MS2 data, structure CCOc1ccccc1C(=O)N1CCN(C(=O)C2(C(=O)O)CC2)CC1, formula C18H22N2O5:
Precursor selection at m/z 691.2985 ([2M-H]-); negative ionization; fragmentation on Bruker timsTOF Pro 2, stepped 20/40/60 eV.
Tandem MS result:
Major, above 30% of base peak: 273.1245 [C15H17N2O3-]; 301.1557 [C17H21N2O3-]; 345.1452 [C18H21N2O5-]
Moderate, 5-30%: 110.0613 [C6H8NO-]
Minor, below 5%: 162.0560 [C9H8NO2-]; 190.0875 [C11H12NO2-]
Ion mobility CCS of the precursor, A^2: 251.5
